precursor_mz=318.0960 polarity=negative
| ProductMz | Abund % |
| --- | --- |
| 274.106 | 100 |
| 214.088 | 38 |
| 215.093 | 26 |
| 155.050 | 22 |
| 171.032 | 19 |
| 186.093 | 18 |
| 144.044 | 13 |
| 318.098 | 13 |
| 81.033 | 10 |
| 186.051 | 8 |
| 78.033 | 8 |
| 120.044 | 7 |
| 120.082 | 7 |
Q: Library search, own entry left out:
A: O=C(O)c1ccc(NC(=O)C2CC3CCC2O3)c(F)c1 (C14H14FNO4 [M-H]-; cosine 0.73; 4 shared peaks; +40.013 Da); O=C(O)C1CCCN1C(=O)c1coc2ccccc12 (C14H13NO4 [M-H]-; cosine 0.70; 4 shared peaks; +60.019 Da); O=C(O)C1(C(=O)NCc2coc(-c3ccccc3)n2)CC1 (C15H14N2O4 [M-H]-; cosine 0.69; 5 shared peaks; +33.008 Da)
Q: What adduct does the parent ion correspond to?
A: [M-H]-
Q: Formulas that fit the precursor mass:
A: C14H16F3NO4 (+0.4 ppm), C20H17NOS (+0.6 ppm), C10H23FNO5PS (+4.4 ppm), C13H14FN7S (+5.4 ppm); 55 CHNOPSFCl formulas within 10 ppm
Q: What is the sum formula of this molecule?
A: C14H16F3NO4
Q: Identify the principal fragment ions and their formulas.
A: 274.106 C13H15F3NO2-, 215.093 C11H12F3N-, 214.088 C13H12NO2-, 144.044 C9H6NO-, 120.082 C8H10N-, 120.044 C7H6NO-, 81.033 C5H5O-, 78.033 C5H4N-
Q: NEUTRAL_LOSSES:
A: CO2 (carbon dioxide) to 274.106
Q: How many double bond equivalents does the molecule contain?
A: 6
Q: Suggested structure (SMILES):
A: CC(C)c1ccoc1C(=O)N1CCC(C(=O)O)(C(F)(F)F)C1
Q: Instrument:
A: Bruker timsTOF Pro 2
Q: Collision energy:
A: stepped 20/40/60 eV
Q: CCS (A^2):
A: 271.2
